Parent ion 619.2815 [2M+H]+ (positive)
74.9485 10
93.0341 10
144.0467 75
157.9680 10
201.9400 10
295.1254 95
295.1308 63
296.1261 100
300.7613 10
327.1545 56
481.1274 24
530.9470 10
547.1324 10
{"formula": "C19H19NO3", "fragments": "296.1261 C18H18NO3+, 93.0341 C6H5O+", "smiles": "CCc1ccccc1C(=O)N1CCc2cccc(C(=O)O)c2C1", "instrument": "Bruker timsTOF Pro 2", "collision_energy": "40 eV", "ccs": "239.1"}
